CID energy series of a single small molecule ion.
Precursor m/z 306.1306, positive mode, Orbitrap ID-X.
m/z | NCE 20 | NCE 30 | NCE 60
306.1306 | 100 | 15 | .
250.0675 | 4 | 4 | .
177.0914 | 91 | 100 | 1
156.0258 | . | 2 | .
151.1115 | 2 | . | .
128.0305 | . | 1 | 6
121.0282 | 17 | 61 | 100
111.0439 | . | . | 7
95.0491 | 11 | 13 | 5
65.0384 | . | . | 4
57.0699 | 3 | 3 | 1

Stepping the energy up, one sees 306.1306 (C17H18F2NO2+) lose its lead to 121.0282 (C7H5O2+).
Adduct	[M+H]+
Fragments	177.0914 C11H13O2+, 121.0282 C7H5O2+, 95.0491 C6H7O+
Formula	C17H17F2NO2
Smiles	c1cc(C(=O)Nc2ccc(F)cc2F)ccc1OCCCC
